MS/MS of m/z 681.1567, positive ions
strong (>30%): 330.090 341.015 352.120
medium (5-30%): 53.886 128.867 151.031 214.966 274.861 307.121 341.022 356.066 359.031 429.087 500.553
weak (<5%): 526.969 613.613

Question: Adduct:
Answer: [2M+Na]+
Question: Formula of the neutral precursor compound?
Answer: C16H15N3O3S
Question: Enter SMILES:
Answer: n1oc(-c2cnc(C3CCCO3)s2)nc1-c1ccc(OC)cc1
Question: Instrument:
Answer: Bruker timsTOF Pro 2
Question: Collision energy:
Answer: 40 eV
Question: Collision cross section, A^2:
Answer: 233.4
